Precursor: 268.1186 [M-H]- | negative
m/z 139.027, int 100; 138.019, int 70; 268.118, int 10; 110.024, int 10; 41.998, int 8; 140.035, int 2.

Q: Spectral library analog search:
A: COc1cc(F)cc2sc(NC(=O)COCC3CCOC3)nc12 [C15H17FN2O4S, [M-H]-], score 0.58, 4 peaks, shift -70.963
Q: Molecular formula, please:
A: C13H19NO5
Q: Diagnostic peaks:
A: 41.998 = cyanate
Q: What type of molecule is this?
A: Hydropyridines
Q: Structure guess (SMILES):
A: COC(O)(CC(C)C)C1Oc2cc(C)[nH]c(=O)c2O1
Q: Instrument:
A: Orbitrap ID-X
Q: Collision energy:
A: stepped or merged NCE 15/20/60
